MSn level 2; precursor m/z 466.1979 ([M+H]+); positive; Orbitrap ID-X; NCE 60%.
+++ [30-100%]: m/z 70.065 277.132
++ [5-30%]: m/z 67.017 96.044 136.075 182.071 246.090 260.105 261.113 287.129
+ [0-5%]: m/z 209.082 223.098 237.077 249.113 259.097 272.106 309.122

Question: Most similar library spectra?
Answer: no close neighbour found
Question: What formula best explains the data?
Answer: C26H23N7O2
Question: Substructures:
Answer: amide; benzene ring; pyridine; pyrrolidine; imidazole; alkyne
Question: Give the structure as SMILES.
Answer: CC#CC(=O)N1CCCC1c1nc(-c2ccc(C(=O)Nc3ccccn3)cc2)c2c(N)nccn12
Question: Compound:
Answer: Acalabrutinib
